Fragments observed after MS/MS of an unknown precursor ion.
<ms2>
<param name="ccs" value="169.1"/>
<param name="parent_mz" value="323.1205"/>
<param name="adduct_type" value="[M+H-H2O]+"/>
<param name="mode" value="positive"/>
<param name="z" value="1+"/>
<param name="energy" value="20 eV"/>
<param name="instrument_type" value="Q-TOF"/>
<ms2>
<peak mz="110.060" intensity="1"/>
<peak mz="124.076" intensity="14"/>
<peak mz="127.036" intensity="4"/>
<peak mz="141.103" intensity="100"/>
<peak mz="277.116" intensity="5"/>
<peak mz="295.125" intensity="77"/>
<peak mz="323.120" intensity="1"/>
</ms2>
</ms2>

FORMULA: C16H18F2N2O4
GROUPS: carboxylic acid; amide; benzene ring; piperidine; aryl fluoride
SMILES: CNC(=O)C1CCC(C(=O)O)N(C(=O)Cc2cccc(F)c2F)C1
